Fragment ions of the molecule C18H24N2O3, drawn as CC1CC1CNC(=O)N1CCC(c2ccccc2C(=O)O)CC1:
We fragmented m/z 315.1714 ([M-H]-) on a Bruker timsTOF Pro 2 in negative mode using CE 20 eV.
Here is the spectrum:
m/z = 158.0979,160.1134,204.1031,271.1814,315.1708
Int. = 30,103,999,192,626
assignment = C11H12N-,C11H14N-,C12H14NO2-,C17H23N2O-,C18H23N2O3-
